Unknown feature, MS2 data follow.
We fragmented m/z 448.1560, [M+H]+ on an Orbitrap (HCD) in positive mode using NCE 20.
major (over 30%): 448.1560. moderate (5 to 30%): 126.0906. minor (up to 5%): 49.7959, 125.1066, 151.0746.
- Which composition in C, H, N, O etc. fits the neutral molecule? C21H26ClN5O2S
- Sum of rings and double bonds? 11
- Candidate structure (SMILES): O=C(NCCCN1CCCC1=O)c1csc(N2CCN(c3ccc(Cl)cc3)CC2)n1
